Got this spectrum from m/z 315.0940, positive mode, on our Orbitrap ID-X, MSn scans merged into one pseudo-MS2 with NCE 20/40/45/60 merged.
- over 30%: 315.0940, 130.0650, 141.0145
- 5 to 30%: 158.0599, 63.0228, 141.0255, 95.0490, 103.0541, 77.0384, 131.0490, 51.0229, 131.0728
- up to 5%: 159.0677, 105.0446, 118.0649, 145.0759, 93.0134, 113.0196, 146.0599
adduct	[M+H]+
formula	C17H12F2N2O2
smiles	O=C(NCc1ccc(-c2ccoc2)nc1)c1c(F)cccc1F
